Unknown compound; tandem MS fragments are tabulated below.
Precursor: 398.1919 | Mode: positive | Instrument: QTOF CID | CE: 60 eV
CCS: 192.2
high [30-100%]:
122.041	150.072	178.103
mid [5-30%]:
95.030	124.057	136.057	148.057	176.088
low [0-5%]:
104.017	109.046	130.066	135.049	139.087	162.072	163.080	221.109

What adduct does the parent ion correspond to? [M+H]+. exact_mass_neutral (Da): 397.1835. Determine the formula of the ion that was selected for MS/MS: C19H29FN3O3S+. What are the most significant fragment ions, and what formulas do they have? 178.103 C11H13FN+; 150.072 C9H9FN+; 136.057 C8H7FN+; 124.057 C7H7FN+; 122.041 C7H5FN+. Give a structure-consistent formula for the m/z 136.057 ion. C8H7FN+. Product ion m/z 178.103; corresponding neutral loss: C8H16N2O3S. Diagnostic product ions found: 109.046 = fluorobenzyl. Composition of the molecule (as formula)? C19H28FN3O3S. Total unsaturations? 7. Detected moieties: aniline nitrogen, urea, benzene ring, piperidine, aryl fluoride. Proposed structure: c1(F)ccccc1N1CCCC(NC(=O)N2CCC(C)(C)S(=O)(=O)CC2)C1. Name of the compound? N-[1-(2-fluorophenyl)piperidin-3-yl]-7,7-dimethyl-1,1-dioxo-1lambda6,4-thiazepane-4-carboxamide.
